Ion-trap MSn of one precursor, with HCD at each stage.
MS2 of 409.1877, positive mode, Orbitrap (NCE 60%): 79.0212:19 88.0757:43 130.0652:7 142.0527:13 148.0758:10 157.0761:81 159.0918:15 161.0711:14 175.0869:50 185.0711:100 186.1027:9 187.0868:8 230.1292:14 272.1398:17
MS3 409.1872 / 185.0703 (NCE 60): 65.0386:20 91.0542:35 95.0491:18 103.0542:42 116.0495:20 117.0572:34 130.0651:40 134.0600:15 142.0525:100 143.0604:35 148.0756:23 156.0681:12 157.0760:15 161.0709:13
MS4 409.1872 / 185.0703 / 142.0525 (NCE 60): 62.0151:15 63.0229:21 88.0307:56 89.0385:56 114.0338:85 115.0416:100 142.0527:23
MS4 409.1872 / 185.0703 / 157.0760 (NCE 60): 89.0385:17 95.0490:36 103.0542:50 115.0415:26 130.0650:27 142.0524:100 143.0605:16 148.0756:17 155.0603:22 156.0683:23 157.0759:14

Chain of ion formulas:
C22H25N4O4+, minus C11H16N2O3 gives C11H9N2O+, minus C2H3O gives C9H6N2+
C22H25N4O4+, minus C11H16N2O3 gives C11H9N2O+, minus CO gives C10H9N2+
ADDUCT	[M+H]+
FORMULA	C22H24N4O4
CLASS	Pyridopyrimidines
SMILES	Cc1cc(C(C)Nc2ccccc2C(=O)O)c2nc(N3CCOCC3)cc(=O)n2c1
